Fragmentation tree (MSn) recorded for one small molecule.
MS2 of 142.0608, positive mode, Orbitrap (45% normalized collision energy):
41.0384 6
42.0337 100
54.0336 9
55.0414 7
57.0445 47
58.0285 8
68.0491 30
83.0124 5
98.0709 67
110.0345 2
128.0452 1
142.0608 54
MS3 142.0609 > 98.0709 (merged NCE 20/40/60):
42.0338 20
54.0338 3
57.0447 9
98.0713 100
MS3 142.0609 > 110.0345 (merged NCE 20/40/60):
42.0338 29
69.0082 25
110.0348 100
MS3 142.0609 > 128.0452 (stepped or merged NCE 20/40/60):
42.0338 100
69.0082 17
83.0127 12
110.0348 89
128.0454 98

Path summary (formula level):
C5H8N3O2+ -(CO2)-> C4H8N3+
C5H8N3O2+ -(CH4O)-> C4H4N3O+
C5H8N3O2+ -(CH2)-> C4H6N3O2+
1. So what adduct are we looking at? [M+H]+
2. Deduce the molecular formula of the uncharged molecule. C5H7N3O2
3. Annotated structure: c1(C)nnn(C)c1C(=O)O
4. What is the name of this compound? 1,4-dimethyl-1-1,2,3-triazole-5-carboxylic acid
